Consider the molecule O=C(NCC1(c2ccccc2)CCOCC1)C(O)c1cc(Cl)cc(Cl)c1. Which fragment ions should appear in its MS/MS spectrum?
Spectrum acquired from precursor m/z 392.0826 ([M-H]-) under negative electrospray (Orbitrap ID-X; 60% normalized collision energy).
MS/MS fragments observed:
85.0164/0.43 <C3H3NO2->, 138.9950/1.00 <C7H4ClO->, 144.9611/0.36 <C6H3Cl2->, 174.9715/0.90 <C7H5Cl2O->.
